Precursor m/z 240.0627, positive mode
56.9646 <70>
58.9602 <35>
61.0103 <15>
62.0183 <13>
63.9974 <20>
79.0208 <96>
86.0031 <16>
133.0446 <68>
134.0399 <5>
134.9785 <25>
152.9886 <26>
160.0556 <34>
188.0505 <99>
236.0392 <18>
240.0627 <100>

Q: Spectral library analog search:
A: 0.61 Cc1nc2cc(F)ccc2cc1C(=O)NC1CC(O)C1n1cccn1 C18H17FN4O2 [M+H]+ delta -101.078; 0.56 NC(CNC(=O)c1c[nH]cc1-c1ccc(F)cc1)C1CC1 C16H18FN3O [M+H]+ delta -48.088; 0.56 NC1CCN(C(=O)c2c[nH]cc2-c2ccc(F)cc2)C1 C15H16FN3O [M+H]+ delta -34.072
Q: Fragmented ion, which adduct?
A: [M+Na]+
Q: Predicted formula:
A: C12H11NO3
Q: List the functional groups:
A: carboxylic acid; methoxy; benzene ring
Q: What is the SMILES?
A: C(=O)(O)c1c[nH]cc1-c1ccccc1OC
Q: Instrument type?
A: Orbitrap ID-X, MSn scans merged into one pseudo-MS2
Q: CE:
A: merged NCE 20/30/40/60
